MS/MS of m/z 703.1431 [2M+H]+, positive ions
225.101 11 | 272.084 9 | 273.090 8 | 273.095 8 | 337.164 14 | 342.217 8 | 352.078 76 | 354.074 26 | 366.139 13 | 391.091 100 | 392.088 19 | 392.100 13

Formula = C17H18ClNO3S
Rdbe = 9
Groups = amide, sulfone, benzene ring, aryl chloride
Smiles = CN(Cc1cccc(Cl)c1)C(=O)c1ccc(CS(C)(=O)=O)cc1
Instrument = Bruker timsTOF Pro 2
Collision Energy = 20/40/60 eV combined
Ccs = 252.0
